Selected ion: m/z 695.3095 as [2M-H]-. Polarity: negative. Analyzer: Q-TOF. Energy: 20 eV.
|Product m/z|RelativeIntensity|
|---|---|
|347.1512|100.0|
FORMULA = C20H20N4O2
PRECURSOR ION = C40H39N8O4-
RDBE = 13
